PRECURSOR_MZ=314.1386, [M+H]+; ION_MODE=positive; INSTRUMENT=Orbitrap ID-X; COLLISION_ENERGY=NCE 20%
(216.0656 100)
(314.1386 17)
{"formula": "C18H19NO4", "smiles": "O=C(c1cc(=O)c2ccccc2o1)N1CCOC12CCCCC2"}
